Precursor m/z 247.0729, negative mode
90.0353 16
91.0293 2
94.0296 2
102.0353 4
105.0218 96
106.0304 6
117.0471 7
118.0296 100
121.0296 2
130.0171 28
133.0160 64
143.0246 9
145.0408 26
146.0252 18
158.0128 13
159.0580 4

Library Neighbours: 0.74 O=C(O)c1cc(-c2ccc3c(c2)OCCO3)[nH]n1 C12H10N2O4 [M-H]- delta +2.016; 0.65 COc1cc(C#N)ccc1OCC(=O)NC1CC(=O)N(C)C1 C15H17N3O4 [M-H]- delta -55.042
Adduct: [M-H]-
Neutral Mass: 248.0797
Candidate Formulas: C12H12N2O4 (+1.9 ppm), C10H17O5P (-4.8 ppm), C12H12F4O (-9.1 ppm), C11H15F2O2P (+9.7 ppm); 20 CHNOPSFCl formulas within 10 ppm
Formula: C12H12N2O4
Smiles: COc1cc(-c2cc(C(=O)O)[nH]n2)ccc1OC
Instrument: Bruker timsTOF Pro 2
Collision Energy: 60 eV
